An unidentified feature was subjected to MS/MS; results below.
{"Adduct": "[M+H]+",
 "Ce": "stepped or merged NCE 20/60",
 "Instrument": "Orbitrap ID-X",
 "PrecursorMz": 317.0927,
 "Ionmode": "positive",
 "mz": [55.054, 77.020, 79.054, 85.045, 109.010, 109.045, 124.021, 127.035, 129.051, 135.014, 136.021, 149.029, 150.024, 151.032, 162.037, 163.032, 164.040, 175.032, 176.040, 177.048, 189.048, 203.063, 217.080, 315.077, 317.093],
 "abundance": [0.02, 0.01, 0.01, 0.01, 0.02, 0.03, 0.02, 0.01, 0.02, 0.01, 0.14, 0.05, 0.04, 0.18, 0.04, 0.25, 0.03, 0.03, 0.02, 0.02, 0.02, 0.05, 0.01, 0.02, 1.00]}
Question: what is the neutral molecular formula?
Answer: C14H15F3N2OS
Question: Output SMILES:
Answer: OC(C1CCN(c2nc3ccccc3s2)CC1)C(F)(F)F
